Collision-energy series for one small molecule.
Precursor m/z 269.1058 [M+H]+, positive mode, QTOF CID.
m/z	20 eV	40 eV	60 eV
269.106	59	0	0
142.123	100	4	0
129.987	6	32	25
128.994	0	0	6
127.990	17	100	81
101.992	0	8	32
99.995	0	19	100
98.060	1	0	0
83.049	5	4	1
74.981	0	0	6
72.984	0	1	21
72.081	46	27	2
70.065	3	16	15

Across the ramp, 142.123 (C8H16NO+) is the base peak at the low end and 99.995 (C4H3ClN+) at the high end.
Q: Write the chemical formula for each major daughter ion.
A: 142.123 C8H16NO+; 127.990 C5H3ClNO+; 99.995 C4H3ClN+; 72.081 C4H10N+; 70.065 C4H8N+
Q: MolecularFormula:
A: C13H17ClN2O2
Q: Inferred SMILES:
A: O=C(c1cc(Cl)c[nH]1)N(CC1CCOC1)C1CC1
Q: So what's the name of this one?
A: 4-chloro-N-cyclopropyl-N-[(oxolan-3-yl)methyl]-1H-pyrrole-2-carboxamide
